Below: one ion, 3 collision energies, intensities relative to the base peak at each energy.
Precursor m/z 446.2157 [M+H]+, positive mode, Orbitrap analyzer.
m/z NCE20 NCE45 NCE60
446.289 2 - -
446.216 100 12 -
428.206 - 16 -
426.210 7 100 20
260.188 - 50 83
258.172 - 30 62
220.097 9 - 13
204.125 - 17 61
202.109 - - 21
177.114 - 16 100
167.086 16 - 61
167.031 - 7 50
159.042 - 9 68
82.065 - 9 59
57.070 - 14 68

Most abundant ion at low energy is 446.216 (C23H27F3N5O+); at high energy it is 177.114 (C9H13N4+).
fragments	428.206 C23H25F3N5+; 426.210 C23H26F2N5O+; 202.109 C10H12N5+; 177.114 C9H13N4+; 167.031 C9H5F2O+; 159.042 C8H6F3+; 82.065 C5H8N+; 57.070 C4H9+
formula	C23H26F3N5O
smiles	CC(C)(C)c1ccc2nnc(C3CCN(C(=O)Cc4cccc(C(F)(F)F)c4)CC3)n2n1
